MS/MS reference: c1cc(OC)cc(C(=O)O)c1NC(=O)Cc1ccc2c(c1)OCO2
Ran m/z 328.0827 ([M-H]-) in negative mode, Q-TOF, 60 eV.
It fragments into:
134.026=9% C7H4NO2- / 133.029=5% C8H5O2- / 132.021=14% C8H4O2- / 107.039=100% C6H5NO- / 106.030=3% C6H4NO- / 105.034=2% C7H5O- / 104.027=3% C7H4O- / 93.035=3% C6H5O- / 78.035=3%
Ion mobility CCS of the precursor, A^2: 181.9
